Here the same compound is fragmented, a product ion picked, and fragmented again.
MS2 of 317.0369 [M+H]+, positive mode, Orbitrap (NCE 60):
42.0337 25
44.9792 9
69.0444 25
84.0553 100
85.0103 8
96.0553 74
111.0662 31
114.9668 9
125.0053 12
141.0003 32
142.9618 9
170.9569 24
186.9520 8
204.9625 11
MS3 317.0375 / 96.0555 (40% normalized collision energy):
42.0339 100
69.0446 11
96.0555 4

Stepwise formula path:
C10H13N4O4S2+, minus C6H7NO4S2 gives C4H6N3+
Question: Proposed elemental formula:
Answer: C10H12N4O4S2
Question: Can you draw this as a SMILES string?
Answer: Cc1csc(C(=O)O)c1S(=O)(=O)NCc1nncn1C
